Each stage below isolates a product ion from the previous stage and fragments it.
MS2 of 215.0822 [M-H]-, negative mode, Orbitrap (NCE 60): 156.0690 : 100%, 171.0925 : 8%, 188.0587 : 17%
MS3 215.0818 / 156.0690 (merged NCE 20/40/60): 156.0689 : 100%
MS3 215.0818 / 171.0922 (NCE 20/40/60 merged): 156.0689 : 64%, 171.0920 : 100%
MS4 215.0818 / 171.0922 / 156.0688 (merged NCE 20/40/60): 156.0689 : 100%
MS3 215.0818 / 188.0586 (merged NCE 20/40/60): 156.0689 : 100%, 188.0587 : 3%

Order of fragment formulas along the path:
C12H11N2O2-, minus C2H3O2 gives C10H8N2-
C12H11N2O2-, minus CO2 gives C11H11N2-, minus CH3 gives C10H8N2-
C12H11N2O2-, minus C2H3 gives C10H8N2O2-
FORMULA: C12H12N2O2
SMILES: CCc1[nH]c(-c2ccccc2)nc1C(=O)O
